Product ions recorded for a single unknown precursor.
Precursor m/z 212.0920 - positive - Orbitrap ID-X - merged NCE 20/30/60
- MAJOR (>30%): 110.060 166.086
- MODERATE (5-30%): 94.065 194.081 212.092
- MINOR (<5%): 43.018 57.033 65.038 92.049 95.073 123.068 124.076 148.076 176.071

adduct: [M+H]+
formula: C10H13NO4
smiles: Cc1ccn(CC(C)(O)C(=O)O)c(=O)c1
